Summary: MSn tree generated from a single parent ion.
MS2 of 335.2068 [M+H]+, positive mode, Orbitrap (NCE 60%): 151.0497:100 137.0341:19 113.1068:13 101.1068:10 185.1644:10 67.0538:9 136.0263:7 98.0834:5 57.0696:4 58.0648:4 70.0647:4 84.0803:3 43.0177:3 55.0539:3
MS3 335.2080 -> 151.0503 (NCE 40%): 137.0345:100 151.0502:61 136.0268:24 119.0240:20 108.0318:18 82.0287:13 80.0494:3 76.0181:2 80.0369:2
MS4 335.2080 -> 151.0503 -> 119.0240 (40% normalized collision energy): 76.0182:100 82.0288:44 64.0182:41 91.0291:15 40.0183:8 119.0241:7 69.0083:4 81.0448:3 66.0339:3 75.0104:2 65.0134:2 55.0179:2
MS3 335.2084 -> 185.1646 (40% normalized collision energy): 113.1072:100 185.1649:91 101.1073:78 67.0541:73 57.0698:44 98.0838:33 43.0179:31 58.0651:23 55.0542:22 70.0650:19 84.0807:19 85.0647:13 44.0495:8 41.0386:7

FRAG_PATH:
C17H27N4O3+ -(C10H20N2O)-> C7H7N2O2+ -(CH4O)-> C6H3N2O+
C17H27N4O3+ -(C7H6N2O2)-> C10H21N2O+
Question: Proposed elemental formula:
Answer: C17H26N4O3
Question: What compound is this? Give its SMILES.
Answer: COc1cc(NC(=O)N2CCN(C3CCOCC3)CC2C)ccn1
